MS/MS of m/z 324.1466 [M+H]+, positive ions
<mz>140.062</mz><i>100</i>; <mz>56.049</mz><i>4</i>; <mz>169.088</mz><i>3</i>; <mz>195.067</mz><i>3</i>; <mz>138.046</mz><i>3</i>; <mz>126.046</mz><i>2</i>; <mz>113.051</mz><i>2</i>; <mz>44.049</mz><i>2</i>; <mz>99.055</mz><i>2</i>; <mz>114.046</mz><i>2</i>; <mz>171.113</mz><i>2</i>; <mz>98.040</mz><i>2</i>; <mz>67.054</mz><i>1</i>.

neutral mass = 323.1394
formula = C14H18FN5O3
fragments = 169.088 C7H10FN4+, 140.062 C6H7FN3+, 56.049 C3H6N+
smiles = O=C(NC1CCOCC1)N1CCN(c2ncc(F)cn2)C(=O)C1
instrument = Orbitrap ID-X
collision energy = NCE 60%
